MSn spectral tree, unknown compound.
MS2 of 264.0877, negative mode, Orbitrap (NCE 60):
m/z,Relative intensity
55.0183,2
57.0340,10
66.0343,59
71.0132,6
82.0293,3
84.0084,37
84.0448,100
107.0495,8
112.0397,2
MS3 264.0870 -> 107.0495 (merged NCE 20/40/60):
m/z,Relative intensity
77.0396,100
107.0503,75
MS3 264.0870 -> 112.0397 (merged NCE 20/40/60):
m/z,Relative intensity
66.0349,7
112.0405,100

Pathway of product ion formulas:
C13H14NO5- -(C6H7NO4)-> C7H7O-
C13H14NO5- -(C8H8O3)-> C5H6NO2-
{"adduct": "[M-H]-", "formula": "C13H15NO5", "smiles": "O=C(O)C1CC(O)CN1C(=O)OCc1ccccc1"}
